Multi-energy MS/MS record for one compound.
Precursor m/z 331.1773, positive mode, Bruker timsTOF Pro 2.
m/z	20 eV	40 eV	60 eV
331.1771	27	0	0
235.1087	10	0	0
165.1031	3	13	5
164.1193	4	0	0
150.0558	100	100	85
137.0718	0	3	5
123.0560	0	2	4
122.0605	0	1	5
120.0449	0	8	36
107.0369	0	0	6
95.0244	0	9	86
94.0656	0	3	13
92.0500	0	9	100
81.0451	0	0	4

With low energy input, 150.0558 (C8H8NO2+) is the prominent product ion; with high energy input, 92.0500 (C6H6N+) is.
1. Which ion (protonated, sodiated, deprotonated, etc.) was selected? [M+H]+
2. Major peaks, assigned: 165.1031 C9H13N2O+, 150.0558 C8H8NO2+, 120.0449 C7H6NO+, 95.0244 C4H3N2O+, 94.0656 C6H8N+, 92.0500 C6H6N+
3. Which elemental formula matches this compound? C17H22N4O3
4. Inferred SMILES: CCn1nccc1C1OCCC1NC(=O)c1ccc(C)nc1OC
